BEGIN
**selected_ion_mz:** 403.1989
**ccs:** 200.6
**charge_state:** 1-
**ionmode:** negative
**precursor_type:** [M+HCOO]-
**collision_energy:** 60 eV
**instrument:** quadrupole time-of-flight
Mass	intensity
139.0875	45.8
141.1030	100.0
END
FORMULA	C19H26N4O3
FRAGMENTS	141.1030 C7H13N2O-, 139.0875 C7H11N2O-
NAME	3-acetamido-N-(5-methyl-2-oxo-1-phenylpyrrolidin-3-yl)piperidine-1-carboxamide
SMILES	CC(=O)NC1CCCN(C(=O)NC2CC(C)N(c3ccccc3)C2=O)C1
